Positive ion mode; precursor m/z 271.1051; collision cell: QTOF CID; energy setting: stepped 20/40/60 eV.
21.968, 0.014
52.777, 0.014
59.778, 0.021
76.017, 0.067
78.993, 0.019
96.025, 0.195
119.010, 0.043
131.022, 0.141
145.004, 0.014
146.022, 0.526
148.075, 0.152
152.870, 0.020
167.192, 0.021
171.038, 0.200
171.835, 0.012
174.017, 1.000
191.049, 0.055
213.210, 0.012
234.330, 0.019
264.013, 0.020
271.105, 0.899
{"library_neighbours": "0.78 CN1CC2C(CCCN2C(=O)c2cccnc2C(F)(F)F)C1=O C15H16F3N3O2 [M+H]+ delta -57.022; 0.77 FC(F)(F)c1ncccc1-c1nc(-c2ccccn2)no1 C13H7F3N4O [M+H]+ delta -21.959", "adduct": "[M+H-CH3OH]+", "candidate_formulas": "C14H17F3N2O2 (-0.6 ppm), C10H23ClN2O6 (-1.4 ppm), C7H17F3N8S (-2.8 ppm), C10H24FN2O3PS (+3.7 ppm), C9H20F2N4O3S (+5.4 ppm); 38 CHNOPSFCl formulas within 10 ppm", "formula": "C14H17F3N2O2", "fragments": "174.017 C7H3F3NO+, 171.038 C7H5F2N2O+, 146.022 C6H3F3N+", "rdbe": "6", "smiles": "COC1CCCC(NC(=O)c2cccnc2C(F)(F)F)C1", "name": "N-(3-methoxycyclohexyl)-2-(trifluoromethyl)pyridine-3-carboxamide"}
